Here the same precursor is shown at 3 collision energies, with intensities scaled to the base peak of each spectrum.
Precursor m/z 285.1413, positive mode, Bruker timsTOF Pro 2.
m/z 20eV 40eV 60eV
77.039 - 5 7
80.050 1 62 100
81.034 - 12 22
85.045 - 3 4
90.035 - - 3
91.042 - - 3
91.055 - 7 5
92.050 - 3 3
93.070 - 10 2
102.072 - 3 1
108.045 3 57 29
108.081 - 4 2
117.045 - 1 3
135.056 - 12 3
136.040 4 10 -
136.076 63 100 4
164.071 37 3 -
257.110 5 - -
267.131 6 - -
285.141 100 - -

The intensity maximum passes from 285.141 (C14H19F2N2O2+) at low energy to 80.050 (C5H6N+) at high energy.
- Adduct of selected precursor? [M+H]+
- Annotated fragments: 164.071 C9H10NO2+, 136.076 C8H10NO+, 135.056 C7H7N2O+, 108.045 C6H6NO+, 81.034 C5H5O+, 80.050 C5H6N+
- Identify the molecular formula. C14H18F2N2O2
- Give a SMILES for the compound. CCOc1cccc(CC(=O)NC2CCCC2(F)F)n1
